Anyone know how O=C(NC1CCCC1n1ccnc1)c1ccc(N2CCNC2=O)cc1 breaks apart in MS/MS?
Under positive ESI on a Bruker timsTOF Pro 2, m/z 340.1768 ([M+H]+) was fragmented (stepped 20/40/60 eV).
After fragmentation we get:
189.0673	100
340.1784	66
105.0580	10
161.0721	6
118.0598	2
CCS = 175.1
